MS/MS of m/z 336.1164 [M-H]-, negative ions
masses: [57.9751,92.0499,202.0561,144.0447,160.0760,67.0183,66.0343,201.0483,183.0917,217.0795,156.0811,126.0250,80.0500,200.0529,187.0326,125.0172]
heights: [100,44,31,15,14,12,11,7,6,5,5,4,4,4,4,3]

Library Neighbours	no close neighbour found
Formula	C19H19N3OS
Smiles	CC1=C(C(=O)Nc2ccccc2)C(c2ccccc2)NC(=S)N1C
Instrument	Orbitrap ID-X
Collision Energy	NCE 60%
